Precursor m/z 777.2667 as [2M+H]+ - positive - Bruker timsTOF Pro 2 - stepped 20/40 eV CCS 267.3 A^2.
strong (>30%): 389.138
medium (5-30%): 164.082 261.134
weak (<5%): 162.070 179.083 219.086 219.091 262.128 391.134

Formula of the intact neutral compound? C19H21ClN4O3
Major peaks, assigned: 389.138 C19H22ClN4O3+; 261.134 C13H17N4O2+; 164.082 C8H10N3O+
In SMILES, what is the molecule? CCC(CNC(=O)c1cc(Cn2cc(C)cn2)on1)Oc1ccccc1Cl
